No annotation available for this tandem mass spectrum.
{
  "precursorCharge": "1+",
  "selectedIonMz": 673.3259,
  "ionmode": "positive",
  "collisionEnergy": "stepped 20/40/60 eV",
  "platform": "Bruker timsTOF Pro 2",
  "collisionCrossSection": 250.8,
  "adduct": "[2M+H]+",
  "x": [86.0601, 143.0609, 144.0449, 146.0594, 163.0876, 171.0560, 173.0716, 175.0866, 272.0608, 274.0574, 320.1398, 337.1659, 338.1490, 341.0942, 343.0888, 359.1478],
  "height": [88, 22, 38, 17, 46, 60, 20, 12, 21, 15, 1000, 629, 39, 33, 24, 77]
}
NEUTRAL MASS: 336.1586
PRECURSOR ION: C38H41N8O4+
FRAGMENTS: 337.1659 C19H21N4O2+, 320.1398 C19H18N3O2+, 171.0560 C10H7N2O+, 163.0876 C9H11N2O+, 144.0449 C9H6NO+
FORMULA: C19H20N4O2
RDBE: 12
GROUPS: amide; aniline nitrogen; benzene ring
SMILES: Cc1ccccc1Cc1nnc(CNc2cc(C(N)=O)ccc2C)o1
NAME: 4-methyl-3-[({5-[(2-methylphenyl)methyl]-1,3,4-oxadiazol-2-yl}methyl)amino]benzamide
